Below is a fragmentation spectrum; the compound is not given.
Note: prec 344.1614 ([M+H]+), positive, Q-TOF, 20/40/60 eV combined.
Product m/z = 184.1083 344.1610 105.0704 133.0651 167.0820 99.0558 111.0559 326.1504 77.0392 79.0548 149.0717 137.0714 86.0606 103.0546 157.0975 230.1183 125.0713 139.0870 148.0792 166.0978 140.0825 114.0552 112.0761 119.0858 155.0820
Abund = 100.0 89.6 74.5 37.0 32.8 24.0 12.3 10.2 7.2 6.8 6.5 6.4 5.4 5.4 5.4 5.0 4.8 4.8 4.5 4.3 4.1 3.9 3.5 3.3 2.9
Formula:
C18H21N3O4
SMILES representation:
Cn1cc(OC2COCC2NC(=O)Cc2ccc3c(c2)COC3)cn1
